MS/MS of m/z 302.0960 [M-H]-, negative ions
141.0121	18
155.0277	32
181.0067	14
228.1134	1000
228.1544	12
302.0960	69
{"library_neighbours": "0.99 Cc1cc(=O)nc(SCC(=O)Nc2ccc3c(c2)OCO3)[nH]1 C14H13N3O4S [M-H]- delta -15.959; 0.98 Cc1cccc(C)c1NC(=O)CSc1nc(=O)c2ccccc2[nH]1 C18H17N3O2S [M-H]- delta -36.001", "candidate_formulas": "C8H20ClFN5O2P (+1.8 ppm), C8H14FN9OS (+2.2 ppm), C15H17N3O2S (-2.9 ppm), C7H16ClF2N7O2 (+3.5 ppm), C8H22N3O5PS (+4.9 ppm); 21 CHNOPSFCl formulas within 5 ppm", "formula": "C15H17N3O2S", "smiles": "Cc1ccc(C)c(NC(=O)CSc2nc(=O)cc(C)[nH]2)c1", "instrument": "Orbitrap ID-X", "collision_energy": "NCE 20"}
